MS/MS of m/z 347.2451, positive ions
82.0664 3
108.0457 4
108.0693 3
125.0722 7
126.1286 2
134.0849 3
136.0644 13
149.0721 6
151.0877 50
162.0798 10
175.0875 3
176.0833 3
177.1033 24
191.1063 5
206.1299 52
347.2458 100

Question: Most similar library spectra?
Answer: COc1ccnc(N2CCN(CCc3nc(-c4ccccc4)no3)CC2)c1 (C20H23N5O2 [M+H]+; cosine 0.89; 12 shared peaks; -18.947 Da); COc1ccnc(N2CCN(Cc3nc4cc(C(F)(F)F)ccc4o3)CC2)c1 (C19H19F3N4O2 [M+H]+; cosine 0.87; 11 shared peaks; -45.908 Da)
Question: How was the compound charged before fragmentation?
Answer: [M+H]+
Question: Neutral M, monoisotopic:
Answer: 346.2369
Question: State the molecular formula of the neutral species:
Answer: C19H30N4O2
Question: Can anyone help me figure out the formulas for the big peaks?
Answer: 206.1299 C11H16N3O+; 177.1033 C10H13N2O+; 151.0877 C8H11N2O+
Question: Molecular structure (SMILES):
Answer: COc1ccc(N2CCN(CC(=O)N3CC(C)CC(C)C3)CC2)nc1
Question: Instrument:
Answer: Bruker timsTOF Pro 2
Question: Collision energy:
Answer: 20/40/60 eV combined
Question: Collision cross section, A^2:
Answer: 191.3
